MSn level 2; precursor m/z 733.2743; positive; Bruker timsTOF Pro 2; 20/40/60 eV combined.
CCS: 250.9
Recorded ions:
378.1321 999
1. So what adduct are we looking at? [2M+Na]+
2. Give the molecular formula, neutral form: C20H21NO5
3. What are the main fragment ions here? 378.1321 C20H21NNaO5+
